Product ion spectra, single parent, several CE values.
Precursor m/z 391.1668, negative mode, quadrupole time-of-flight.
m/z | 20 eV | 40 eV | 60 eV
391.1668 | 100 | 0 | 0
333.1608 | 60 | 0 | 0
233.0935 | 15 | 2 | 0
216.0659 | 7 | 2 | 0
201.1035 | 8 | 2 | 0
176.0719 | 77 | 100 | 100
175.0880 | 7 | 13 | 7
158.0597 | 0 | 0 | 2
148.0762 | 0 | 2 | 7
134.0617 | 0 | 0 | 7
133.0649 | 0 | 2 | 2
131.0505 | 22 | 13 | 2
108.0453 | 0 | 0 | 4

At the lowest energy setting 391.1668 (C23H23N2O4-) is the base peak; at the highest, 176.0719 (C10H10NO2-) is.
ADDUCT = [M-H]-
FORMULA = C23H24N2O4
SMILES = Cc1c(C(C)NC(=O)COc2cccc(N3CCCC3=O)c2)oc2ccccc12
NAME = N-[(1S)-1-(3-methyl-1-benzofuran-2-yl)ethyl]-2-[3-(2-oxopyrrolidin-1-yl)phenoxy]acetamide
